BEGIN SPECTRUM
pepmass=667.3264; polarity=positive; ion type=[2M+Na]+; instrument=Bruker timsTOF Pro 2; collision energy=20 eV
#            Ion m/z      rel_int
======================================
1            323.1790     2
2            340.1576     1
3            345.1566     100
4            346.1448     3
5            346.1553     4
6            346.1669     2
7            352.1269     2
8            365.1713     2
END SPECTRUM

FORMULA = C20H22N2O2
